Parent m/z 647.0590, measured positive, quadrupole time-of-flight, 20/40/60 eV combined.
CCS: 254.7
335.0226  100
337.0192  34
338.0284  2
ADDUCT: [2M+Na]+
FORMULA: C13H13ClN2O3S
